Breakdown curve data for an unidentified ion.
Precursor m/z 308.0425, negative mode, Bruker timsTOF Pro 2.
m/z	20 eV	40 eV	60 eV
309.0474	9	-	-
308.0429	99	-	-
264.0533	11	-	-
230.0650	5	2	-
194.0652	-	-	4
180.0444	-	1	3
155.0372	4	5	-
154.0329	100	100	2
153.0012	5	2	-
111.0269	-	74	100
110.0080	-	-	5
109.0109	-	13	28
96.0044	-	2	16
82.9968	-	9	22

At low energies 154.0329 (C7H8NOS-) dominates the spectrum; 111.0269 (C6H7S-) does so at high energies.
{"adduct": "[M-H]-", "fragments": "264.0533 C13H14NOS2-; 154.0329 C7H8NOS-; 111.0269 C6H7S-; 109.0109 C6H5S-; 96.0044 C5H4S-; 82.9968 C4H3S-", "formula": "C14H15NO3S2", "smiles": "c1c(C)sc(C)c1C(=O)NC(CC(=O)O)c1cccs1", "name": "3-[(2,5-dimethylthiophen-3-yl)formamido]-3-(thiophen-2-yl)propanoic acid"}
